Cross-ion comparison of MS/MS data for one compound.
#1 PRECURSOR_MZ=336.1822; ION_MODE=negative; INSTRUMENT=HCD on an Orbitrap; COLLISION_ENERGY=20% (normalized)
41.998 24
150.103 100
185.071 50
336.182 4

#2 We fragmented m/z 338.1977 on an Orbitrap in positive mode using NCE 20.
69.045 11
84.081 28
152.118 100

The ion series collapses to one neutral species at 337.1895 from 336.1822 as [M-H]-, 337.1904 from 338.1977 as [M+H]+.
What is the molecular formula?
C19H23N5O
Key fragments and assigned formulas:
from the [M-H]- precursor, 185.071 C11H9N2O-; 41.998 CNO-
2D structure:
O=C(NCCc1c[nH]c2ccccc12)N1CCCCC1c1ncc[nH]1
